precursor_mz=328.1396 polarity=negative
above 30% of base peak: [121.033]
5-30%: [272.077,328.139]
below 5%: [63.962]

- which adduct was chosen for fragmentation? [M-H]-
- Write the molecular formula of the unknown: C16H24FNO3S
- PRECURSOR_FORMULA: C16H23FNO3S-
- Elucidated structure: CC(C)(C(=O)NCCS(=O)(=O)C(C)(C)C)c1ccc(F)cc1
- MS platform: Bruker timsTOF Pro 2
- CE: 20 eV
- CCS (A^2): 176.7
